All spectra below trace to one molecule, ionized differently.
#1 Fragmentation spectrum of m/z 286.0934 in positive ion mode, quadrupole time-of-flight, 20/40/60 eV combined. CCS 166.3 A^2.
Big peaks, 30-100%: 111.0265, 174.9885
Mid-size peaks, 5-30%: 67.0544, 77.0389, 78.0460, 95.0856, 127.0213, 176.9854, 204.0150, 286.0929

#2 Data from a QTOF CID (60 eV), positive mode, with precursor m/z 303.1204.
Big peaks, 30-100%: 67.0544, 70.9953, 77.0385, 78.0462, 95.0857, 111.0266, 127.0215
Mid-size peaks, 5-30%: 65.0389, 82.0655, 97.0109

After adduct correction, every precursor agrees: 302.1127 from 286.0934 as [M+H-NH3]+, 302.1131 from 303.1204 as [M+H]+.
{"formula": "C13H22N2O2S2", "fragments": "from the [M+H]+ precursor, 111.0266 C6H7S+, 95.0857 C7H11+, 78.0462 C6H6+, 67.0544 C5H7+, 65.0389 C5H5+", "smiles": "Cc1cc(S(=O)(=O)NCC2(N)CCCCC2)c(C)s1"}
